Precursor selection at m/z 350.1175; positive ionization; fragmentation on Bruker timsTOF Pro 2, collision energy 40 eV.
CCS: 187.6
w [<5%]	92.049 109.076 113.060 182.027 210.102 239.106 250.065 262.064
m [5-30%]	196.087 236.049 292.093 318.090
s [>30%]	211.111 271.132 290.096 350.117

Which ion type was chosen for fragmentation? [M+H]+
Assigned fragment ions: 318.090 C15H16N3O3S+, 290.096 C14H16N3O2S+, 271.132 C15H17N3O2+, 262.064 C12H12N3O2S+, 236.049 C10H10N3O2S+, 196.087 C12H10N3+
Write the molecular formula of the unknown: C16H19N3O4S
Best-matching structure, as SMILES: COC(=O)C1CCc2nnc(-c3ccc(S(C)(=O)=O)cc3)n2CC1
